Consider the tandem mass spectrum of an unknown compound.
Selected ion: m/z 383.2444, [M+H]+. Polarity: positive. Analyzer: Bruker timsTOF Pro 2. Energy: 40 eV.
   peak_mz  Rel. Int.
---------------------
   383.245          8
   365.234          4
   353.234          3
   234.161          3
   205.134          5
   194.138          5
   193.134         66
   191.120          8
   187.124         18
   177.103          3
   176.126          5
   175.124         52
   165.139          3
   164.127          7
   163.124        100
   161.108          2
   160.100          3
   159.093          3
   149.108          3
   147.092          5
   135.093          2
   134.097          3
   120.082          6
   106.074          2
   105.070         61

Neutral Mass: 382.2369
Precursor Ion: C22H31N4O2+
Fragments: 193.134 C11H17N2O+, 187.124 C12H15N2+, 175.124 C11H15N2+, 163.124 C10H15N2+, 105.070 C8H9+
Formula: C22H30N4O2
Rdbe: 10
Groups: amide; tertiary amine; benzene ring; imidazole
Smiles: c1(CNC(=O)CN2CCc3c(ncn3CC)C23CCOCC3)cccc(C)c1
